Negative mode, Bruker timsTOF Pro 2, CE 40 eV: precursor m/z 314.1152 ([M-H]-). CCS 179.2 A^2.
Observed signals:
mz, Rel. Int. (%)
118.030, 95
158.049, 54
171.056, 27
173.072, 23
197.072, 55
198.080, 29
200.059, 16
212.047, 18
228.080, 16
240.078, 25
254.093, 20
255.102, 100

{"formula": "C16H17N3O4", "name": "2-{N-cyclopropyl-1-[3-(4-methoxyphenyl)-1H-pyrazol-5-yl]formamido}acetic acid", "smiles": "COc1ccc(-c2cc(C(=O)N(CC(=O)O)C3CC3)[nH]n2)cc1"}
